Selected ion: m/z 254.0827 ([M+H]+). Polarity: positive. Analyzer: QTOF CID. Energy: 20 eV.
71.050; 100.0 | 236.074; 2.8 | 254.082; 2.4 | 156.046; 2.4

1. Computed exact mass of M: 253.0750
2. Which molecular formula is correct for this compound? C12H12FNO4
3. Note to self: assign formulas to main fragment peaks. 71.050 C4H7O+
4. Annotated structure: O=C(O)c1ccc(F)c(NC(=O)C2CCCO2)c1
5. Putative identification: 4-fluoro-3-[(2S)-oxolane-2-amido]benzoic acid
